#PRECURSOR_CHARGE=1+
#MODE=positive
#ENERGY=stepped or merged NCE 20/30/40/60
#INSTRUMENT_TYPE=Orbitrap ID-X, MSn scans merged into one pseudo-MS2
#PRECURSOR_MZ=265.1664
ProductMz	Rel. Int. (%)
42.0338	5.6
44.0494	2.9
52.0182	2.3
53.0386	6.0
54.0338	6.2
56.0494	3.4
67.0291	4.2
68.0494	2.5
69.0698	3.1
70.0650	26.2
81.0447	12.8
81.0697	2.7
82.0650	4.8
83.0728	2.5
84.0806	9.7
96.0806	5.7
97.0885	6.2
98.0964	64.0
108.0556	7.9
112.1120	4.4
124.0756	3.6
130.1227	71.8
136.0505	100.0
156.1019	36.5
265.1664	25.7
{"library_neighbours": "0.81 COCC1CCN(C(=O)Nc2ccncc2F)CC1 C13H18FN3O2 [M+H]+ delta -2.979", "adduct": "[M+H]+", "candidate_formulas": "C13H20N4O2 (+1.9 ppm), C10H21FN4O3 (-2.4 ppm), C13H28OS2 (+3.7 ppm), C11H25N2O3P (-4.4 ppm)", "formula": "C13H20N4O2", "precursor_ion": "C13H21N4O2+", "fragments": "156.1019 C8H14NO2+; 136.0505 C6H6N3O+; 130.1227 C7H16NO+; 98.0964 C6H12N+; 70.0650 C4H8N+", "groups": "methoxy; urea; piperidine", "smiles": "COC1(C)CCCN(C(=O)Nc2ccnnc2C)C1"}
